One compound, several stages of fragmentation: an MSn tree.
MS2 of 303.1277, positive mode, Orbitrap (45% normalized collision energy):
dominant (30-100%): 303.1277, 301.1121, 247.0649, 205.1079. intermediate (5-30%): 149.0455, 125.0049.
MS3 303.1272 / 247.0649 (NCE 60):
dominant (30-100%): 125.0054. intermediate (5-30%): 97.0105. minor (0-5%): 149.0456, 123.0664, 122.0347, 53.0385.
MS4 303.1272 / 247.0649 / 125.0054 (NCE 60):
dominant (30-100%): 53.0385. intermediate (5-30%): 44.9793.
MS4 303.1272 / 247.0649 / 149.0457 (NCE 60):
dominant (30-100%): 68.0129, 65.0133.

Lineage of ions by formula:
C15H19N4OS+, minus C4H8 gives C11H11N4OS+, minus C5H6N4 gives C6H5OS+
C15H19N4OS+, minus C4H8 gives C11H11N4OS+, minus C5H6S gives C6H5N4O+
adduct	[M+H]+
formula	C15H18N4OS
smiles	Cc1ccsc1C(=O)Nc1cnc(N2CCCCC2)nc1
name	3-METHYL-N-[2-(PIPERIDIN-1-YL)PYRIMIDIN-5-YL]THIOPHENE-2-CARBOXAMIDE
